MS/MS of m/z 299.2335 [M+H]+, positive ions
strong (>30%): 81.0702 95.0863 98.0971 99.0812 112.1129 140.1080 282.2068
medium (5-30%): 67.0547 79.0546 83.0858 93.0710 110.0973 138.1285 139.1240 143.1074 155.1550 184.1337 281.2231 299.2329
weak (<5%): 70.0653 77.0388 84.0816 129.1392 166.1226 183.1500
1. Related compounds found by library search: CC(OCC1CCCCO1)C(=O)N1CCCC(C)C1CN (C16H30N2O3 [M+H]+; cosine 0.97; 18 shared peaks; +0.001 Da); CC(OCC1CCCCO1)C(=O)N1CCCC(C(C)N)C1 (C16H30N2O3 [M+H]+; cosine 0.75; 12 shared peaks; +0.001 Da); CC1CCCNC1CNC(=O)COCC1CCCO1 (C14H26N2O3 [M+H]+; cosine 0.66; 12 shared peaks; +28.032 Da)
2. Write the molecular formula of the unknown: C16H30N2O3
3. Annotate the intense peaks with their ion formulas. 112.1129 C7H14N+; 95.0863 C7H11+; 81.0702 C6H9+
4. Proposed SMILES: CC(OCC1CCCCO1)C(=O)NCC1NCCCC1C
5. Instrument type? Bruker timsTOF Pro 2
6. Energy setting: 40 eV
7. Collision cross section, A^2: 175.9
